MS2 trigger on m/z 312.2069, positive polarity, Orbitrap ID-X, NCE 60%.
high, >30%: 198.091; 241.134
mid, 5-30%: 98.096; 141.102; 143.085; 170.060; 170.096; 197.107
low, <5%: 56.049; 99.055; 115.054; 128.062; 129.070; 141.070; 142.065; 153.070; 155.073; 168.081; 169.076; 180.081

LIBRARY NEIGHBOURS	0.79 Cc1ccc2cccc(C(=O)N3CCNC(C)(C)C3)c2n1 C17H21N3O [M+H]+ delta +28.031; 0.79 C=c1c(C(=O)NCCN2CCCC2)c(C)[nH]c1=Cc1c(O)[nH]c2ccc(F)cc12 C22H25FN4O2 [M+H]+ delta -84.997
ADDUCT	[M+H]+
CANDIDATE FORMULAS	C19H25N3O (-0.4 ppm), C9H23F2N9O (+0.8 ppm), C11H29N5O3S (+1.6 ppm), C16H26FN3O2 (-4.1 ppm), C12H22FN9 (+4.5 ppm); 7 CHNOPSFCl formulas within 5 ppm
FORMULA	C19H25N3O
FRAGMENTS	241.134 C15H17N2O+, 198.091 C13H12NO+, 197.107 C13H13N2+, 170.096 C12H12N+, 170.060 C11H8NO+, 153.070 C12H9+, 141.102 C7H13N2O+, 98.096 C6H12N+
NAME	1-ETHYL-4-PHENYL-N-[2-(PYRROLIDIN-1-YL)ETHYL]-1H-PYRROLE-2-CARBOXAMIDE
SMILES	CCn1cc(-c2ccccc2)cc1C(=O)NCCN1CCCC1
